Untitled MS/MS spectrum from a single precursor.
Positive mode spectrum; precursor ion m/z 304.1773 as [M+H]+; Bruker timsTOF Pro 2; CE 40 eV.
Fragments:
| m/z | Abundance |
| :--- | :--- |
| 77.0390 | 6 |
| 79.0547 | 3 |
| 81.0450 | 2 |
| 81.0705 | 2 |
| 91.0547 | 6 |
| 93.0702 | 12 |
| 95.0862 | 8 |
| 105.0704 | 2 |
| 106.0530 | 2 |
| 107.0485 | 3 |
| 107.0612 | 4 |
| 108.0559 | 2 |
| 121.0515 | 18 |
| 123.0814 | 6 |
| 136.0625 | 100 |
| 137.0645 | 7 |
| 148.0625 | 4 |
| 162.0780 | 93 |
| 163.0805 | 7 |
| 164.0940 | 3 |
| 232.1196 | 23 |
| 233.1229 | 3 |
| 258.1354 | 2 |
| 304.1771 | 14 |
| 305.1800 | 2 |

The [M+H]+ assignment implies a neutral mass of 304.1773 - 1.0073 = 303.1700 Da.
Formula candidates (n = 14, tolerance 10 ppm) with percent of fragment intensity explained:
C15H21N5O2 +1.6 ppm, 94%
C13H26N3O3P -3.8 ppm, 94%
C14H25NO6 +6.1 ppm, 86%
Coverage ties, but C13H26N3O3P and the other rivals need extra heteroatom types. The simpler C15H21N5O2 is right (+1.6 ppm; RDBE 8).
Formulas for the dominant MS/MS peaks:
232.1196 C11H14N5O+, loss of C4H8O
162.0780 C7H8N5+, loss of C8H14O2
136.0625 C5H6N5+, loss of C10H16O2
121.0515 C5H5N4+, loss of C10H17NO2
93.0702 C7H9+, loss of C8H13N5O2
Which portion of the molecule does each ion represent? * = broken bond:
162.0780 *CC(*)Nc1ccc2nncn2n1
136.0625 *Nc1ccc2nncn2n1
121.0515 *c1ccc2nncn2n1
Answer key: N-[(1R,3R)-3-ethoxy-7-oxaspiro[3.5]nonan-1-yl]-[1,2,4]triazolo[4,3-b]pyridazin-6-amine (C15H21N5O2); SMILES C12(CCOCC1)C(Nc1ccc3nncn3n1)CC2OCC
